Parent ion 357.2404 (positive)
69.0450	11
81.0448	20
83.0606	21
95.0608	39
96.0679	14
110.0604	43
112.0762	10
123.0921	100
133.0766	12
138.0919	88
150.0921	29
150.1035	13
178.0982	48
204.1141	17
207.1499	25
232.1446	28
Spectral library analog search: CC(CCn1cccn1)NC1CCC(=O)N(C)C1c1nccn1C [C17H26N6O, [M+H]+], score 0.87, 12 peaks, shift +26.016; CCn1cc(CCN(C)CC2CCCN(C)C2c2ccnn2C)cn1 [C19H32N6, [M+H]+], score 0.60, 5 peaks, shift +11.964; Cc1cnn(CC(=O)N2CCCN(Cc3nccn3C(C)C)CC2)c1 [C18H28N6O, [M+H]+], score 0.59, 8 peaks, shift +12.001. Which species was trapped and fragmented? [M+H]+. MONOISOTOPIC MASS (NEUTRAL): 356.2325. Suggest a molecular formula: C19H28N6O. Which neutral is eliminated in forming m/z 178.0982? C10H17N3. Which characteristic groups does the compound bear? lactam; secondary amine; imidazole; pyrazole. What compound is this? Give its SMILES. CC(CCn1cccn1)NC1CCC(=O)N(C2CC2)C1c1nccn1C. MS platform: Bruker timsTOF Pro 2. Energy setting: 40 eV. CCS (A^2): 180.3.
